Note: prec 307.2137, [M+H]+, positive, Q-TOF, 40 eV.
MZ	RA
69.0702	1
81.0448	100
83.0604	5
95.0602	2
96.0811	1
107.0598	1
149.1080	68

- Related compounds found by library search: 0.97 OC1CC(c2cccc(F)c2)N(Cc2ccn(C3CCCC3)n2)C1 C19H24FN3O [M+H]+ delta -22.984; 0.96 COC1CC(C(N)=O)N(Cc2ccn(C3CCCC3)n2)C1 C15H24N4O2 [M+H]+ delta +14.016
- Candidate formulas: C16H26N4O2 (+2.8 ppm), C15H30O6 (+7.1 ppm), C11H24F2N8 (-9.1 ppm); 11 CHNOPSFCl formulas within 10 ppm
- Formula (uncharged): C16H26N4O2
- Annotated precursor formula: C16H27N4O2+
- What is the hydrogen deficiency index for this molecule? 6
- Structure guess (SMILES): NC(=O)CC1(O)CCCN(Cc2ccn(C3CCCC3)n2)C1
